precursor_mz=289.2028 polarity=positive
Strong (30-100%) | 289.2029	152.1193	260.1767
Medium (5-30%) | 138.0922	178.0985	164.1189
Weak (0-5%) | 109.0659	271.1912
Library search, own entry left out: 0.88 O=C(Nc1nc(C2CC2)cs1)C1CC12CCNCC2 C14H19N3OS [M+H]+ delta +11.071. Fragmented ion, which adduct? [M+H]+. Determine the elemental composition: C16H24N4O. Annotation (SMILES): c1c(NC(=O)C2CC23CCNCC3)nn(CC)c1C1CC1. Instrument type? Bruker timsTOF Pro 2. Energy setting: 20 eV. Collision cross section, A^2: 177.9.
